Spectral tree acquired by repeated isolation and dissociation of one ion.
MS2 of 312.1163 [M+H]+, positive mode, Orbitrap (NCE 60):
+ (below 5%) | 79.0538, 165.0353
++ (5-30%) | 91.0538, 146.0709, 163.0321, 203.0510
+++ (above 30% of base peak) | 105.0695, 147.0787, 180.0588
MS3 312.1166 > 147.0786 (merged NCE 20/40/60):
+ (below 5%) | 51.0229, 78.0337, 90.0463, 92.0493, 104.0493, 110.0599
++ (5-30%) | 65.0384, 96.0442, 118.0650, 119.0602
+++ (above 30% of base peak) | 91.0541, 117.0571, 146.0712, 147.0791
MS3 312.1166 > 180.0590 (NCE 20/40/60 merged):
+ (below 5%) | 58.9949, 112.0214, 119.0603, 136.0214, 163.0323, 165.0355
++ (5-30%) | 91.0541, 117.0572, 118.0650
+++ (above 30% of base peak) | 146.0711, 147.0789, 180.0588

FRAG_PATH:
C17H18N3OS+ -(C9H8O)-> C8H10N3S+
1. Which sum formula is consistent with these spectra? C17H17N3OS
2. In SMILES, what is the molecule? Cc1sc(-c2ccn[nH]2)cc1NC(=O)CCc1ccccc1
3. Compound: N-[2-METHYL-5-(1H-PYRAZOL-5-YL)THIOPHEN-3-YL]-3-PHENYLPROPANAMIDE
